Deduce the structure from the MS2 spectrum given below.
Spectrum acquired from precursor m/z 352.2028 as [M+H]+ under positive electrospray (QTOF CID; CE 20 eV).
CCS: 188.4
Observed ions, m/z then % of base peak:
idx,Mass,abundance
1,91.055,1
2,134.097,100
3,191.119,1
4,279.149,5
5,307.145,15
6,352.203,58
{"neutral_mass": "351.1947", "precursor_ion": "C21H26N3O2+", "fragments": "307.145 C19H19N2O2+, 279.149 C18H19N2O+, 134.097 C9H12N+", "neutral_losses": "C2H7N (dimethylamine or ethylamine) to 307.145", "formula": "C21H25N3O2", "rdbe": "11", "groups": "amide; lactam; tertiary amine; benzene ring", "smiles": "CN(C)C(C(=O)NC1CCN(Cc2ccccc2)C1=O)c1ccccc1"}
